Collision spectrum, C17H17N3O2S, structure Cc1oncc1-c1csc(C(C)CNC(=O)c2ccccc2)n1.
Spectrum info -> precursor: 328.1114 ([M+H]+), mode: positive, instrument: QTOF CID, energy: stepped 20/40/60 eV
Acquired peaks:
207.0593   100 C10H11N2OS+
328.1116   22 C17H18N3O2S+
105.0343   22 C7H5O+
77.0396   12 C6H5+
165.0484   7 C8H9N2S+
138.0381   5
85.0113   5
140.0168   3
113.0062   3
164.0433   3
122.0609   3 C7H8NO+
112.0221   3 C5H6NS+
CCS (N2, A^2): 177.4
